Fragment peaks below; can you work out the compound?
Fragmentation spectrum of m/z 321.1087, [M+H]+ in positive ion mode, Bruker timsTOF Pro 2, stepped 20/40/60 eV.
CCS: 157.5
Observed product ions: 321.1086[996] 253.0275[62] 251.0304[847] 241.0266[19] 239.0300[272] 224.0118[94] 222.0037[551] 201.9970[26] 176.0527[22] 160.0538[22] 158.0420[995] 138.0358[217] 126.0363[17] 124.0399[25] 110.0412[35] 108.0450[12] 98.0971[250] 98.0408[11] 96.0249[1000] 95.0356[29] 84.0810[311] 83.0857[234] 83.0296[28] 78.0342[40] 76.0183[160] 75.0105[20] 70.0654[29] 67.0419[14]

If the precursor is [M+H]+, then M = 321.1087 - 1.0073 = 320.1014 Da.
Formula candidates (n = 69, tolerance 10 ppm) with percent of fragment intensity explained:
C13H16ClF3N4 -0.4 ppm, 96%
C11H12F4N6O +1.7 ppm, 96%
C13H18F2N2O3S +2.5 ppm, 96%
C9H17FN8S2 +3.9 ppm, 96%
Candidates C13H18F2N2O3S and C13H16ClF3N4 share identical fragment coverage; final call C13H18F2N2O3S (+2.5 ppm, RDBE 5).
Major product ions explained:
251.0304 C8H9F2N2O3S+, loss of C5H10
239.0300 C7H9F2N2O3S+, loss of C6H10
222.0037 C7H6F2NO3S+, loss of C6H13N
158.0420 C7H6F2NO+, loss of C6H13NO2S
84.0810 C5H10N+, loss of C8H9F2NO3S; tetrahydropyridinium (piperidine type)
Bond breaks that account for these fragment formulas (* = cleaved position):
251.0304 *CN(*)S(=O)(=O)c1cccnc1OCC(F)F
239.0300 *N(*)S(=O)(=O)c1cccnc1OCC(F)F
222.0037 *S(=O)(=O)c1cccnc1OCC(F)F
158.0420 *c1cccnc1OCC(F)F
The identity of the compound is CC1CCCCN1S(=O)(=O)c1cccnc1OCC(F)F, formula C13H18F2N2O3S.
